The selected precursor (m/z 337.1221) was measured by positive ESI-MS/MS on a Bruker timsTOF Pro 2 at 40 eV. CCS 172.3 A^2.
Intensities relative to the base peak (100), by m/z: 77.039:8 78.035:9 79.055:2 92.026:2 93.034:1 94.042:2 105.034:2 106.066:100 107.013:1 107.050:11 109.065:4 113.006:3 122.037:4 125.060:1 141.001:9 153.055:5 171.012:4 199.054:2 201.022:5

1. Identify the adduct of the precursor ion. [M+H]+
2. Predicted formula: C16H20N2O4S
3. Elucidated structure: COc1cccc(OC)c1S(=O)(=O)N(C)C(C)c1ccccn1
